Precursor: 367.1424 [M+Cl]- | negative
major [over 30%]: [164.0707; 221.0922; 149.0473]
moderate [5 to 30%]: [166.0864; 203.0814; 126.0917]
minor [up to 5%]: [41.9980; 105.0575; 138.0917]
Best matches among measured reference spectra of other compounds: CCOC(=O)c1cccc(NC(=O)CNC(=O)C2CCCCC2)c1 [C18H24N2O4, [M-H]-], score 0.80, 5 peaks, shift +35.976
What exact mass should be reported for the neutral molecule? 332.1736
Molecular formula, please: C18H24N2O4
Identity: Methyl 4-(2-(cyclohexanecarboxamido)acetamido)-3-methylbenzoate
SMILES: C1CCCCC1C(=O)NCC(=O)Nc1ccc(C(=O)OC)cc1C
Instrument: Orbitrap ID-X
CE: 60% (normalized)
